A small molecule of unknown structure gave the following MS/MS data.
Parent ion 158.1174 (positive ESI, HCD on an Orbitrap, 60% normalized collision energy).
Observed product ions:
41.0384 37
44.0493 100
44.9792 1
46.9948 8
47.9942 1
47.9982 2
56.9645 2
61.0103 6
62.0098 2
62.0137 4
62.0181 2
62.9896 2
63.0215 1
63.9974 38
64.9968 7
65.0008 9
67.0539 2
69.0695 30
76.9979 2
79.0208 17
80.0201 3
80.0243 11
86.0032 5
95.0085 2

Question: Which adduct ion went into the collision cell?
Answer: [M+H]+
Question: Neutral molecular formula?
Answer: C8H15NO2
Question: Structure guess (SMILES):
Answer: CC(NC1CCCC1)C(=O)O
